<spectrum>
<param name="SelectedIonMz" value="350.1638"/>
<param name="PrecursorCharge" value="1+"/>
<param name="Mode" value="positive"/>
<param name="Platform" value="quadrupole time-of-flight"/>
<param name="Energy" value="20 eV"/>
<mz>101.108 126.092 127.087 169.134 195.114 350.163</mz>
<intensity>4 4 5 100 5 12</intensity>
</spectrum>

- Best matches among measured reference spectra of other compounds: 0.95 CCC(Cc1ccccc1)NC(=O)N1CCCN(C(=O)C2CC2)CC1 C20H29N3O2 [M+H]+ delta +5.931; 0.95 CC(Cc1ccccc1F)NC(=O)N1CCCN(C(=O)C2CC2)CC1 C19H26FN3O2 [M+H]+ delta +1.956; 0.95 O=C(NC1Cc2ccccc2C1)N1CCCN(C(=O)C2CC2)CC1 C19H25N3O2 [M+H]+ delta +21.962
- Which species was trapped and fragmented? [M+H]+
- Mass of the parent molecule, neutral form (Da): 349.1557
- Candidate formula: C18H24ClN3O2
- Output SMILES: O=C(NCCc1ccccc1Cl)N1CCCN(C(=O)C2CC2)CC1
- Which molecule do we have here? N-[2-(2-chlorophenyl)ethyl]-4-cyclopropanecarbonyl-1,4-diazepane-1-carboxamide
